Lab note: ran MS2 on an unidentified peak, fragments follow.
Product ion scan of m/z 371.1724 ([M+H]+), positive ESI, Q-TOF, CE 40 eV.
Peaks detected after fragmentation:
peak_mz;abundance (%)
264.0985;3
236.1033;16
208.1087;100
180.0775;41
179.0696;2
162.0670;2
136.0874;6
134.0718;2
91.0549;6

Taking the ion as [M+H]+, the neutral mass is 371.1724 - 1.0073 = 370.1651 Da.
The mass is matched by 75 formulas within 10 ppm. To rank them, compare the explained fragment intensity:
C16H23FN4O5 -0.3 ppm, 100%
C12H22N10O2S +0.9 ppm, 100%
C19H22N4O4 +2.8 ppm, 100%
Tie-break: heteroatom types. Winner C19H22N4O4 (+2.8 ppm, RDBE 11); runner-up C16H23FN4O5 needs more element kinds.
Consistent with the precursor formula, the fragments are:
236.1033 C11H14N3O3+, loss of C8H9NO
208.1087 C10H14N3O2+, loss of C9H9NO2
180.0775 C8H10N3O2+, loss of C11H13NO2
136.0874 C7H10N3+, loss of C12H13NO4
91.0549 C7H7+, loss of C12H16N4O4; benzyl/tropylium
These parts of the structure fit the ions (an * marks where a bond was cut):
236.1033 *Cn1nc2c(cc1=O)CN(C(=O)OCC)CC2
180.0775 *C(=O)N1CCc2nn(*)c(=O)cc2C1
91.0549 *Cc1ccccc1
Assigned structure CCOC(=O)N1CCc2nn(CC(=O)NCc3ccccc3)c(=O)cc2C1; molecular formula C19H22N4O4.
